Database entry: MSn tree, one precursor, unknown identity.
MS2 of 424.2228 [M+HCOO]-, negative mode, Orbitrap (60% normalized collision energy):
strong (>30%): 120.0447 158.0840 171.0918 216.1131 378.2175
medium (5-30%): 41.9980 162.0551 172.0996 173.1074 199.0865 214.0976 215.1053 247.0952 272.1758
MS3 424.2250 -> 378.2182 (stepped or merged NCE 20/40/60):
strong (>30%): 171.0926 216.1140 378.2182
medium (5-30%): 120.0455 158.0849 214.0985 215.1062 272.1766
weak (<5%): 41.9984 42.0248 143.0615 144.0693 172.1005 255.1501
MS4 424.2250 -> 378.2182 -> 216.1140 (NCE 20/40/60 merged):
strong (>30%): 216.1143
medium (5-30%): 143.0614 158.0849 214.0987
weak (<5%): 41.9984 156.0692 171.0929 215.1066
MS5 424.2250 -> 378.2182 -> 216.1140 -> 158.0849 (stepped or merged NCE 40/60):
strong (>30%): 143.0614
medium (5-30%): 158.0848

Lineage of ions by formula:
C24H30N3O4- -(CH2O2)-> C23H28N3O2- -(C11H14O)-> C12H14N3O- -(C2H4NO)-> C10H10N2-
formula	C23H29N3O2
smiles	c1(CCC(=O)NCc2ccc(OCCCC)cc2)ccc2nc(CC)[nH]c2c1
name	N-[(4-BUTOXYPHENYL)METHYL]-3-(2-ETHYL-1H-1,3-BENZODIAZOL-5-YL)PROPANAMIDE
